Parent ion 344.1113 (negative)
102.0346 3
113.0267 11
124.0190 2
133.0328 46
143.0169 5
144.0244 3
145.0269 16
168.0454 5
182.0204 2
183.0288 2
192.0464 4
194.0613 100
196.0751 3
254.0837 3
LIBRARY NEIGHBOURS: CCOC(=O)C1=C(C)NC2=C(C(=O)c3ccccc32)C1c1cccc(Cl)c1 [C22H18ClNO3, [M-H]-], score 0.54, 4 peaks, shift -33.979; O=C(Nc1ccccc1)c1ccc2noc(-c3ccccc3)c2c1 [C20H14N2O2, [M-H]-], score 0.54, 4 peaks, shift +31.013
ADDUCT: [M-H]-
CANDIDATE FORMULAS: C14H15N7O4 (+0.1 ppm), C16H18F3NO4 (-0.6 ppm), C13H28ClNO3S2 (-3.9 ppm), C11H22ClF2N5OS (-4.6 ppm), C12H20FN7S2 (-5.8 ppm); 68 CHNOPSFCl formulas within 10 ppm
FORMULA: C16H18F3NO4
RDBE: 7
SMILES: COC(=O)C(NC(=O)C1CCOCC1)c1ccccc1C(F)(F)F
INSTRUMENT: Bruker timsTOF Pro 2
COLLISION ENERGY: 60 eV
CCS: 176.6
